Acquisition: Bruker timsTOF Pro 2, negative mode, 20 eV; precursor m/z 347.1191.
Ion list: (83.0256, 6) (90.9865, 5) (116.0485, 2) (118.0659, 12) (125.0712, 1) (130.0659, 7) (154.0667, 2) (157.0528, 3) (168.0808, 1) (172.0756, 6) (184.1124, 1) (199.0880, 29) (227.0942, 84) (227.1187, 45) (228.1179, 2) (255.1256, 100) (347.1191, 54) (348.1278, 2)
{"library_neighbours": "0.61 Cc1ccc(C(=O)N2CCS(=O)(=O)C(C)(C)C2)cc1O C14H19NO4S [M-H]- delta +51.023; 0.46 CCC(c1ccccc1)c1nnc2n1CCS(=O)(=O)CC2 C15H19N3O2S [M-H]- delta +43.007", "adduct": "[M-H]-", "candidate_formulas": "C16H20N4O3S (+2.2 ppm), C13H24ClF3N2OS (+4.0 ppm), C19H22FO3P (-7.7 ppm), C14H25ClF3O2P (+8.9 ppm); 88 CHNOPSFCl formulas within 10 ppm", "formula": "C16H20N4O3S", "smiles": "c1c(-c2ccccc2)nnn1CC(=O)N1CCS(=O)(=O)C(C)(C)C1", "name": "2,2-dimethyl-4-[2-(4-phenyl-1H-1,2,3-triazol-1-yl)acetyl]-1lambda6-thiomorpholine-1,1-dione"}
